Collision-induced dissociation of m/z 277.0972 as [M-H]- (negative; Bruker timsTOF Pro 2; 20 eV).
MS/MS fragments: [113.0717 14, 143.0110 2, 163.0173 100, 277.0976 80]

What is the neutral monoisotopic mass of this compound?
278.1042
Looking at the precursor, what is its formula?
C12H13F4N2O-
From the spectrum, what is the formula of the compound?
C12H14F4N2O
Detected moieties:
amide, primary amine, benzene ring, trifluoromethyl, aryl fluoride
Candidate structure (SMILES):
N(C)(C(=O)c1cc(F)cc(C(F)(F)F)c1)C(C)CN
